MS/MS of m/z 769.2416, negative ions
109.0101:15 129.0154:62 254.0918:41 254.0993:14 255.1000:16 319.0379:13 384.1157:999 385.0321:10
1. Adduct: [2M-H]-
2. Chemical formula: C20H17F2N3O3
3. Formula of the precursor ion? C40H33F4N6O6-
4. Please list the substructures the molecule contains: amide; benzene ring; piperidine; aryl fluoride
5. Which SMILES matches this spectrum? O=C(c1n[nH]c2ccccc2c1=O)N1CCC(Oc2ccc(F)cc2F)CC1
6. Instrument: Bruker timsTOF Pro 2
7. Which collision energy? 20/40/60 eV combined
8. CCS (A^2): 264.0
